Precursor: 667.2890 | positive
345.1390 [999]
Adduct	[2M+Na]+
Neutral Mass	322.1493
Formula	C17H20F2N2O2
Smiles	O=C1NCCCCC1NC(=O)C1(c2ccc(F)cc2F)CCC1
Name	1-(2,4-difluorophenyl)-N-(2-oxoazepan-3-yl)cyclobutane-1-carboxamide
Instrument	Bruker timsTOF Pro 2
Collision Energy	20/40/60 eV combined
Ccs	251.7
